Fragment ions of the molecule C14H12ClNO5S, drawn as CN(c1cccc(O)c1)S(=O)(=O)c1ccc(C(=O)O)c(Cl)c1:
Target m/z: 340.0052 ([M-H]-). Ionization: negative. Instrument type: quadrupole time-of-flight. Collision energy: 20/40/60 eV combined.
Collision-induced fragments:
Mz = [111.0007, 120.0452, 174.9629, 175.0321, 216.0217, 232.0540, 296.0163];
relInt = [0.08, 0.02, 0.22, 0.17, 0.03, 1.00, 0.16];
annotation = ["C6H4Cl-", "C7H6NO-", "C6H4ClO2S-", "", "", "", "C13H11ClNO3S-"]
CCS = 164.0
